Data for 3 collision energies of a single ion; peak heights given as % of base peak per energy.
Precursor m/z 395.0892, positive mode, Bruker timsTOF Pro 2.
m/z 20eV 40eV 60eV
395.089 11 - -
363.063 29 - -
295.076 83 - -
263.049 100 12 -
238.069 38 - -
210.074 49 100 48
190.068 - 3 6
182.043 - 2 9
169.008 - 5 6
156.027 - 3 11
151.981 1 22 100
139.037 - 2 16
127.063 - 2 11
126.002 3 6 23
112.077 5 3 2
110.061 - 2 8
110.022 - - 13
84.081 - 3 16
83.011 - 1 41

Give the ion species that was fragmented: [M+H]+. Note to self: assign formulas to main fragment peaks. 363.063 C14H14F3N2O4S+; 127.063 C6H9NO2+; 110.022 C3H3F3N+; 84.081 C5H10N+; 83.011 C2H2F3+. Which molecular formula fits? C15H17F3N2O5S. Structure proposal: COC(=O)c1sccc1NC(=O)C1CCN(C(=O)OCC(F)(F)F)CC1.
